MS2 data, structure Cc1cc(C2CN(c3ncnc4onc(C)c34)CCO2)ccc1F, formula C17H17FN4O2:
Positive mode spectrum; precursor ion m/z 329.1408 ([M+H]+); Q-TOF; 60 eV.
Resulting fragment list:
149.048   999, 109.044   507, 123.061   471, 135.057   426, 163.064   326, 115.055   301, 133.046   262, 148.055   226, 137.045   225, 107.061   222, 150.062   211, 136.056   172, 118.041   169, 146.053   167, 122.036   149, 93.045   140, 162.071   138, 121.047   135, 80.051   122, 147.062   114
